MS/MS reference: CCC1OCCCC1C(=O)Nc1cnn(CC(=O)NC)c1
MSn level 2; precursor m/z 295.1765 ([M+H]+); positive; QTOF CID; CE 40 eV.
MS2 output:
95.086 (695), 96.056 (999), 108.057 (217), 113.097 (327), 122.035 (563), 125.083 (208), 126.067 (160), 150.067 (157), 153.078 (269), 155.093 (445), 176.083 (161), 218.130 (291)
CCS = 176.3
